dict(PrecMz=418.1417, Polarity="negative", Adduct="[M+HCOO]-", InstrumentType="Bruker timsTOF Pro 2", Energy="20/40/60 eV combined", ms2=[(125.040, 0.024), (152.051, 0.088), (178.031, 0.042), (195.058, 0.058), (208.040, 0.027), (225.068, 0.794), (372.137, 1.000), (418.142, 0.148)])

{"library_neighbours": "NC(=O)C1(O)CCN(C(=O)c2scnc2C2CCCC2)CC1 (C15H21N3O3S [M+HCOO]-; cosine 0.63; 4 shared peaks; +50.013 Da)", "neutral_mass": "373.1438", "formula": "C19H20FN3O4", "groups": "urea, benzene ring, pyridine, aryl fluoride", "smiles": "O=C(NCc1cc(F)cc2c1OCOC2)NC1CCOC1c1ccncc1"}
